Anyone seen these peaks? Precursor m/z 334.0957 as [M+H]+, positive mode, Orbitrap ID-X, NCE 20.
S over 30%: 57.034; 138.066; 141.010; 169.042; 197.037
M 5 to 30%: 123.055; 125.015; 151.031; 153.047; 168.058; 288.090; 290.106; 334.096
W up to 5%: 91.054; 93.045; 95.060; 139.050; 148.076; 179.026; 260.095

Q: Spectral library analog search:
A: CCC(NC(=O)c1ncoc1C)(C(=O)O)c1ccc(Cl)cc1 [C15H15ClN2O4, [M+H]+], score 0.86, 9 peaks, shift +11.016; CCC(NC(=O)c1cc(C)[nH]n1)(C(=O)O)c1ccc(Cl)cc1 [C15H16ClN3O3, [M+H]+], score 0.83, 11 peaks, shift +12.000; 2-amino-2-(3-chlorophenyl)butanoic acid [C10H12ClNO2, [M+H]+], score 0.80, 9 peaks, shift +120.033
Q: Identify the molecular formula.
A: C16H16ClN3O3
Q: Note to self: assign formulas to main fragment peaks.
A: 288.090 C15H15ClN3O+; 197.037 C10H10ClO2+; 169.042 C9H10ClO+; 168.058 C9H11ClN+; 141.010 C7H6ClO+; 138.066 C6H8N3O+; 125.015 C7H6Cl+; 57.034 C3H5O+
Q: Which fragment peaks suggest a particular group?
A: 125.015 = chlorobenzyl
Q: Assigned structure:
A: C(=O)(O)C(CC)(NC(=O)c1ccnc(C)n1)c1ccc(Cl)cc1
